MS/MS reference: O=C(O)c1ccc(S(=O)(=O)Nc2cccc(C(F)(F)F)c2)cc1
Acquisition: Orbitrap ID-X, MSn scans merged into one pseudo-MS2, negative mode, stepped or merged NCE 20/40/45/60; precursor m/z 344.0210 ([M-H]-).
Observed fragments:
mz=236.0692; int=999 / mz=176.0504; int=745 / mz=160.0379; int=272; label=C7H5F3N- / mz=280.0588; int=209 / mz=93.0345; int=168; label=C6H5O- / mz=344.0211; int=129; label=C14H9F3NO4S- / mz=215.0551; int=119 / mz=234.0534; int=95 / mz=165.0583; int=50 / mz=194.0410; int=50 / mz=174.0348; int=50 / mz=120.0255; int=48; label=C7H3FN-
